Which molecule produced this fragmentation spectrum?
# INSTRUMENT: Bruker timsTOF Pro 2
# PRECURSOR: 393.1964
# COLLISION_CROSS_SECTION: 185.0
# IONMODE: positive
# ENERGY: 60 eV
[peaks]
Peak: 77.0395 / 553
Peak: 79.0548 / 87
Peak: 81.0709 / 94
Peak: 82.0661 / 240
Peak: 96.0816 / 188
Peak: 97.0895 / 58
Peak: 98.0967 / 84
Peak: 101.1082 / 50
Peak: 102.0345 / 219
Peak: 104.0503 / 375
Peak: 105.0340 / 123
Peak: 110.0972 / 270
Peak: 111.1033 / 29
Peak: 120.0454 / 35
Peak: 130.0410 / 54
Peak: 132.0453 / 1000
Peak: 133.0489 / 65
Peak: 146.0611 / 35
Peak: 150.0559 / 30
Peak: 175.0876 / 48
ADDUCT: [M+H]+
PRECURSOR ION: C19H29N4O3S+
FORMULA: C19H28N4O3S
SMILES: CN1CCN(C2CCCCN(S(=O)(=O)Cc3noc4ccccc34)C2)CC1
NAME: 3-({[3-(4-methylpiperazin-1-yl)azepan-1-yl]sulfonyl}methyl)-1,2-benzoxazole
